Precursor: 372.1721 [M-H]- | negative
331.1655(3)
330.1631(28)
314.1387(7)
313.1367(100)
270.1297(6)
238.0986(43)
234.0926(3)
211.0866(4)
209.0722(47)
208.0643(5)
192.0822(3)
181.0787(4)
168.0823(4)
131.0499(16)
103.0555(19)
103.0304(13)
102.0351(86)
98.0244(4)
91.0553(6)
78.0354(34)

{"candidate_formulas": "C23H23N3O2 (+0.9 ppm), C11H26F2N7O3P (-2.4 ppm), C13H24FN9OS (-4.0 ppm), C10H28ClN9O2S (+5.0 ppm); 69 CHNOPSFCl formulas within 10 ppm", "formula": "C23H23N3O2", "smiles": "CC(=O)NC(Cc1ccccc1)C(=O)NC(c1ccccc1)c1cccnc1", "instrument": "Bruker timsTOF Pro 2", "collision_energy": "40 eV", "ccs": "190.9"}
